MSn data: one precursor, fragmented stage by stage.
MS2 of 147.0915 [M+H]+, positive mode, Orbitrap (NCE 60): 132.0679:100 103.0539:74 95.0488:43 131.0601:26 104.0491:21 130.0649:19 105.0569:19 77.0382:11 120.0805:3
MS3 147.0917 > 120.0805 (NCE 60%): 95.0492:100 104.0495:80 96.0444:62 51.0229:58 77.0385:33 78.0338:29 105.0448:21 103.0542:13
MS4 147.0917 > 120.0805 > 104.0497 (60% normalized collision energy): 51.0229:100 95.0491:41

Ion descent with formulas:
C9H11N2+ -(CHN)-> C8H10N+ -(CH4)-> C7H6N+
Q: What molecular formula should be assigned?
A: C9H10N2
Q: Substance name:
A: 5-Amino-2-methylindole
Q: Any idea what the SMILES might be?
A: c1(C)cc2cc(N)ccc2[nH]1
